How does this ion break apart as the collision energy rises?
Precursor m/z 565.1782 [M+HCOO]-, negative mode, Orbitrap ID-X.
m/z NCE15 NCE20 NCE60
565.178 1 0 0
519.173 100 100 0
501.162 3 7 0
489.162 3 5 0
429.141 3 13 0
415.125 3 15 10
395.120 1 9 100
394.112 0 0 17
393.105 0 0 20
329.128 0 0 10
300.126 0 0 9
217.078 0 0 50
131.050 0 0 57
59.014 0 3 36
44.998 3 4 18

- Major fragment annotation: 519.173 C26H26F3N2O6-; 131.050 C9H7O-; 59.014 C2H3O2-; 44.998 CHO2-
- Elemental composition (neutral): C26H27F3N2O6
- What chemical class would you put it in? N-alkylindoles
- Which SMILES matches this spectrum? CC(C)(CO)c1cc2cc(NC(=O)C3(c4ccc5c(c4)OC(F)(F)O5)CC3)c(F)cc2n1CC(O)CO
- Best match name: Tezacaftor
